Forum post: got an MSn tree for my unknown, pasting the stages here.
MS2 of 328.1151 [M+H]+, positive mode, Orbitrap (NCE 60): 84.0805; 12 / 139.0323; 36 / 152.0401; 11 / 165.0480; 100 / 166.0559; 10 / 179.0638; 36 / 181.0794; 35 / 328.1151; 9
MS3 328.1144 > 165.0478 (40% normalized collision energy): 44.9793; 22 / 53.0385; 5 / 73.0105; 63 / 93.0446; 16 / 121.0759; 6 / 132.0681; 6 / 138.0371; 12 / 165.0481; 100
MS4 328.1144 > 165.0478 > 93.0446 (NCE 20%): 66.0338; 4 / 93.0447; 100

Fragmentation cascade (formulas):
C14H22N3O2S2+ -(C6H13NO2S)-> C8H9N2S+
1. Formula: C14H21N3O2S2
2. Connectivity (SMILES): Cc1cn2c(S(=O)(=O)N3CCCCC3)c(C(C)C)nc2s1
3. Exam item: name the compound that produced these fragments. 1-{[2-METHYL-6-(PROPAN-2-YL)IMIDAZO[2,1-B][1,3]THIAZOL-5-YL]SULFONYL}PIPERIDINE
